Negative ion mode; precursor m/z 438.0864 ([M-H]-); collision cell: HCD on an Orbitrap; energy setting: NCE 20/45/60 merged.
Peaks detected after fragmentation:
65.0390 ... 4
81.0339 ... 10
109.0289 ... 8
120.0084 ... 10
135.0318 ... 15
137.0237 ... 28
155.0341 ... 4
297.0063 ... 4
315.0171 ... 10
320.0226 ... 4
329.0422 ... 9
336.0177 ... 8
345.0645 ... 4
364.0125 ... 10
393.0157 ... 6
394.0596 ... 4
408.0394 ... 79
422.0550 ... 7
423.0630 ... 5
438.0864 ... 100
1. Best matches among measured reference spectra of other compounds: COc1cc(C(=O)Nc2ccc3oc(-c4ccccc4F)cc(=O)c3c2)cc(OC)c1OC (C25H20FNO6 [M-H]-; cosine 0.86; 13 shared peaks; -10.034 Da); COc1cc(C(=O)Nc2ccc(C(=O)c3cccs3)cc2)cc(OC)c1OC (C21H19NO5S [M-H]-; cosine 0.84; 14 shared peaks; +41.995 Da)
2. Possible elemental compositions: C22H18ClN3O5 (+0.4 ppm), C17H15F2N5O7 (-0.6 ppm), C21H10FN9O2 (-1.1 ppm), C16H18F5N5S2 (+3.0 ppm); 135 CHNOPSFCl formulas within 5 ppm
3. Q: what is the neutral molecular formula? C22H18ClN3O5
4. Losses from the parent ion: CH3 (a methyl radical) to 423.0630
5. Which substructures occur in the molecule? amide, methoxy, benzene ring, pyridine, aryl chloride
6. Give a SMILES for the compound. COc1cc(C(=O)Nc2ccc(Cl)c(-c3nc4ncccc4o3)c2)cc(OC)c1OC
